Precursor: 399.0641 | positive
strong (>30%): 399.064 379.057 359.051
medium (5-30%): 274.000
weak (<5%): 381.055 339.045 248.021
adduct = [M+H]+
formula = C17H11ClF4N4O
fragments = 379.057 C17H11ClF3N4O+, 359.051 C17H10ClF2N4O+, 274.000 C10H4ClF3N3O+
smiles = Cc1cc(F)cc(NC(=O)c2cnn(-c3ncccc3Cl)c2C(F)(F)F)c1
instrument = Bruker timsTOF Pro 2
collision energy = 20 eV
ccs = 185.2
